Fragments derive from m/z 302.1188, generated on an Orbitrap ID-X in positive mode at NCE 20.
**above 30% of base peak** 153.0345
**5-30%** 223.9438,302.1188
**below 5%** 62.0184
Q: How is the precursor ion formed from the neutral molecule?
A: [M+H-H2O]+
Q: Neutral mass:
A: 319.1220
Q: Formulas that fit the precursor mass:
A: C17H18FNO4 (+0.3 ppm), C14H23Cl2N3O (+0.8 ppm), C10H24ClFN3O3P (-2.2 ppm), C9H22FN3O6S (+2.4 ppm), C12H22ClN5OS (-4.0 ppm); 22 CHNOPSFCl formulas within 5 ppm
Q: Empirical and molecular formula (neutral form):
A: C17H18FNO4
Q: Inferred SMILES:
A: COc1ccc(C(=O)NCC2(O)CCCc3occc32)cc1F
